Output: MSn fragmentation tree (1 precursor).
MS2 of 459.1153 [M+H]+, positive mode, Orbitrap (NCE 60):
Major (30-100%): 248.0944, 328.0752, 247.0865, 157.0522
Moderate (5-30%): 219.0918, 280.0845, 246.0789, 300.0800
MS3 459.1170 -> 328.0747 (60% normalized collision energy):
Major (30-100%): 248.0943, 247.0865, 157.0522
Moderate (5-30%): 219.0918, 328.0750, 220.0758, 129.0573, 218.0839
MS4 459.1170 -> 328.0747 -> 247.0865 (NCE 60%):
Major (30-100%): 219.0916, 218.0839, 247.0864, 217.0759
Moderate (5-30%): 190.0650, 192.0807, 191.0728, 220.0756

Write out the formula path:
C21H23N4O4S2+ -(C5H9NOS)-> C16H14N3O3S+ -(H3NO2S)-> C16H11N2O+
Formula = C21H22N4O4S2
Smiles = COc1cccc2c(Nc3ccc(S(N)(=O)=O)cc3)cc(C(=O)N3CCSCC3)nc12
Name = 4-{[8-METHOXY-2-(THIOMORPHOLINE-4-CARBONYL)QUINOLIN-4-YL]AMINO}BENZENE-1-SULFONAMIDE
